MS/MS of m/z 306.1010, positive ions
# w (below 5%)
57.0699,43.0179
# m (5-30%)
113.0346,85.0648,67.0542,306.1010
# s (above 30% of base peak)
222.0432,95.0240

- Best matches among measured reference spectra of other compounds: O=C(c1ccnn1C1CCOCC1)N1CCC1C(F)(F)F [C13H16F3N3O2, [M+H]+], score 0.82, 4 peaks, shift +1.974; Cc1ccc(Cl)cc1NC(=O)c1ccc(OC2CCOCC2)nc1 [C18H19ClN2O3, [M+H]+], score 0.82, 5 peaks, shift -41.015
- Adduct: [M+H]+
- Uncharged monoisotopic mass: 305.0931
- Formula: C15H16ClN3O2
- Key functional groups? amide, benzene ring, pyrazole, aryl chloride
- SMILES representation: O=C(Nc1cccc(Cl)c1)c1ccnn1C1CCOCC1
- MS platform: Orbitrap ID-X
- Which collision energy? NCE 20
